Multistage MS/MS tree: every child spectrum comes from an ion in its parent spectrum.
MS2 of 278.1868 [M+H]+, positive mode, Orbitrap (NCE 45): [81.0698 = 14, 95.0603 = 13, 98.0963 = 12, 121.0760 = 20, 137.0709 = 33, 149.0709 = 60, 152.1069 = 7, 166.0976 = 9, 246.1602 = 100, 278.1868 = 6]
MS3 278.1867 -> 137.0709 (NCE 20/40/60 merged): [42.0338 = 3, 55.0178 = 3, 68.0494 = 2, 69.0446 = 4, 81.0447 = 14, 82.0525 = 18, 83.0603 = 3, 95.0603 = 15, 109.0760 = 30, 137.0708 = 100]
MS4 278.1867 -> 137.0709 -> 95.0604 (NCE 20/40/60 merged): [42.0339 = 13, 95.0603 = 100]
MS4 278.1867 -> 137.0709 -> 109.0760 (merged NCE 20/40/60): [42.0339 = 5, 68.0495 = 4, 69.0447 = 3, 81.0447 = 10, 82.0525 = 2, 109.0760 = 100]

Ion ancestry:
C15H24N3O2+ -(C8H15NO)-> C7H9N2O+ -(C2H2O)-> C5H7N2+
C15H24N3O2+ -(C8H15NO)-> C7H9N2O+ -(CO)-> C6H9N2+
FORMULA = C15H23N3O2
SMILES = c1cnc2n1CC(C(=O)NCC1(OC)CCCC1)CC2
